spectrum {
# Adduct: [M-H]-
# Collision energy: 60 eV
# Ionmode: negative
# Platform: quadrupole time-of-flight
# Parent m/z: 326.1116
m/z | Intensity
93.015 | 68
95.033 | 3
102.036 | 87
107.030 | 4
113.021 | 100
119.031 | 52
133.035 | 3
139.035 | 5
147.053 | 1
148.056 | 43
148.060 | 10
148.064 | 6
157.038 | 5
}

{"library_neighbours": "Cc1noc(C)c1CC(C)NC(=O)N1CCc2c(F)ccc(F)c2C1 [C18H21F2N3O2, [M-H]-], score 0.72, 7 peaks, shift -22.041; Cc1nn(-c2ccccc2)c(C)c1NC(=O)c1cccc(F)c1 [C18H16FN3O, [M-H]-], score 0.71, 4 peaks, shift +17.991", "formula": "C18H15F2N3O", "fragments": "148.064 C8H8N2O-, 148.056 C9H7FN-, 113.021 C6H3F2-", "smiles": "N#Cc1cccc(CNC(=O)N2CCc3c(F)ccc(F)c3C2)c1", "name": "N-[(3-cyanophenyl)methyl]-5,8-difluoro-1,2,3,4-tetrahydroisoquinoline-2-carboxamide"}
